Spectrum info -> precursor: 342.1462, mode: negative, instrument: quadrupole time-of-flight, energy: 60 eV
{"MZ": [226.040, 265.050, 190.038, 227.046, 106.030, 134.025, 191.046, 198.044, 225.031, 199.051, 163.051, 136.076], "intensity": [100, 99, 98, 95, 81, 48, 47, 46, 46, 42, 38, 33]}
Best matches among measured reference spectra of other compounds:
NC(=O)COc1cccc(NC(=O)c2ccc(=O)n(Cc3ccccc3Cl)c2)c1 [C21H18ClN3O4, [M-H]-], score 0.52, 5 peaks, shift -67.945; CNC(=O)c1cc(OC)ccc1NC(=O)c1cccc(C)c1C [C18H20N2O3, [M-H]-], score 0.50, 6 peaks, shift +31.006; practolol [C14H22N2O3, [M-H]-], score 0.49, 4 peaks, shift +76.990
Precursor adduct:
[M-H]-
Give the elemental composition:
C18H21N3O4
Molecular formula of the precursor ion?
C18H20N3O4-
Fragment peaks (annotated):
191.046 C9H7N2O3-, 190.038 C9H6N2O3-, 163.051 C8H7N2O2-, 136.076 C8H10NO-, 106.030 C6H4NO-
Tentative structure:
c1cc(OC(C)C)ncc1C(=O)Nc1ccc(OC)cc1C(=O)NC
